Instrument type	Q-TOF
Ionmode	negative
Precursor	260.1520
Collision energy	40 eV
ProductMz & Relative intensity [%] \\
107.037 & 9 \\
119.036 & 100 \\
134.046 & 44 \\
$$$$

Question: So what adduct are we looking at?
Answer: [M-H]-
Question: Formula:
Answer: C13H19N5O
Question: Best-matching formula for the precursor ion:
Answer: C13H18N5O-
Question: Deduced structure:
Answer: CC1(C)CC(CNc2ccc3nncn3n2)CCO1
Question: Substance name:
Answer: N-[(2,2-dimethyloxan-4-yl)methyl]-[1,2,4]triazolo[4,3-b]pyridazin-6-amine
